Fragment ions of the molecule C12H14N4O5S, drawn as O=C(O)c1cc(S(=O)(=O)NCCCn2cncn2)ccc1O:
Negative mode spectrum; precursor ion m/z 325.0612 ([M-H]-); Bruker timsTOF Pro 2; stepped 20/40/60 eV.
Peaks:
92.026 | 19% / 93.034 | 54% / 108.021 | 23% / 155.989 | 5% /
281.071 | 63% / 325.061 | 100%
Collision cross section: 167.7
